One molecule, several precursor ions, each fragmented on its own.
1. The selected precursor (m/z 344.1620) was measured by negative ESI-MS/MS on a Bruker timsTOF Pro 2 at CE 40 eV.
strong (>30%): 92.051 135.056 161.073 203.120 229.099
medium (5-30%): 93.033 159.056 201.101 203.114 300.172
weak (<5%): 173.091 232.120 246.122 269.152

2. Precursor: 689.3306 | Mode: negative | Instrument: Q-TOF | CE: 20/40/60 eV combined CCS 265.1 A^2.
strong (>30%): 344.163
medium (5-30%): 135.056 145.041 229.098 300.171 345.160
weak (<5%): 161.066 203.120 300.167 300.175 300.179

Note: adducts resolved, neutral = 345.1693 from 344.1620 as [M-H]-, 345.1689 from 689.3306 as [2M-H]-.
{"formula": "C18H23N3O4", "fragments": "from the [2M-H]- precursor, 344.163 C18H22N3O4-, 300.171 C17H22N3O2-, 229.098 C13H13N2O2-, 145.041 C8H5N2O-, 135.056 C7H7N2O-", "name": "6-methyl-5-[4-(pyrrolidine-1-carbonyl)piperidine-1-carbonyl]pyridine-3-carboxylic acid", "smiles": "Cc1ncc(C(=O)O)cc1C(=O)N1CCC(C(=O)N2CCCC2)CC1"}
